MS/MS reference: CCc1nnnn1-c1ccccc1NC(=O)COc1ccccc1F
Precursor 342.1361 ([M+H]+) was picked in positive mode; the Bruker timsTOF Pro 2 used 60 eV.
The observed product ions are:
160.087 999
146.072 988
119.061 919
95.030 738
184.087 567
92.051 333
77.040 329
97.046 327
133.064 258
145.077 239
158.072 221
75.024 199
159.080 172
159.092 172
174.104 106
118.053 103
CCS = 179.1
